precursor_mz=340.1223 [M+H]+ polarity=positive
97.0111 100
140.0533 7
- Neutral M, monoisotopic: 339.1154
- Best-fit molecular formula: C17H17N5OS
- Formula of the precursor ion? C17H18N5OS+
- Label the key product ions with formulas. 140.0533 C7H10NS+; 97.0111 C5H5S+
- Substructures: tertiary amine, benzene ring, thiophene, pyrimidine
- 2D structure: CN(Cc1ccsc1)Cc1nnc2n(C)c(=O)c3ccccc3n12
- Instrument: Bruker timsTOF Pro 2
- Which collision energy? 40 eV
- CCS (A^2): 167.2
